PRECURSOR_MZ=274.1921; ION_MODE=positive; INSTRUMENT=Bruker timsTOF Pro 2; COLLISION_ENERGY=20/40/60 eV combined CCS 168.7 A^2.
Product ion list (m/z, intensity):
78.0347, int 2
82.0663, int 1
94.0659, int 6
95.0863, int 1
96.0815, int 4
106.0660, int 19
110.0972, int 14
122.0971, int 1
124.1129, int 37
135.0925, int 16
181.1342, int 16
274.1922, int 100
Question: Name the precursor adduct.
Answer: [M+H]+
Question: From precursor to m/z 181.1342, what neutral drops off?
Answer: C6H7N
Question: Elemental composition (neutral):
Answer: C16H23N3O
Question: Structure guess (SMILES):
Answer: O=C(NCCc1ccccn1)C12CCCN(CCC1)C2
Question: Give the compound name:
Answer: N-[2-(pyridin-2-yl)ethyl]-1-azabicyclo[3.3.1]nonane-5-carboxamide
